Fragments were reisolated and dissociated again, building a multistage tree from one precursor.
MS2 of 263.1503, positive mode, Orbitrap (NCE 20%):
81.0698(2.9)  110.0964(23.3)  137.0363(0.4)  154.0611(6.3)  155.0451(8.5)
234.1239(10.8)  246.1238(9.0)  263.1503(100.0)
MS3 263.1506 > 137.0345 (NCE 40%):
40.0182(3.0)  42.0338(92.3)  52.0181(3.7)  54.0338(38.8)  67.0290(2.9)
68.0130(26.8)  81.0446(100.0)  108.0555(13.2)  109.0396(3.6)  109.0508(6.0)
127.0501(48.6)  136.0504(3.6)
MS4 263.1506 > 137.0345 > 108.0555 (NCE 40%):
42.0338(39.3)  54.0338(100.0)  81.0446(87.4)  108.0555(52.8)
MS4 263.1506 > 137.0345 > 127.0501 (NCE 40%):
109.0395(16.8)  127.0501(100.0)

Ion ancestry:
C13H19N4O2+ -(C7H14N2)-> C6H5N2O2+
Which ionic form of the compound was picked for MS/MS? [M+H]+
Composition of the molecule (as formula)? C13H18N4O2
Predicted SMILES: Cn1cc(C(=O)NC2CCNC23CCC3)ncc1=O
Identify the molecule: N-{5-azaspiro[3.4]octan-8-yl}-4-methyl-5-oxo-4,5-dihydropyrazine-2-carboxamide
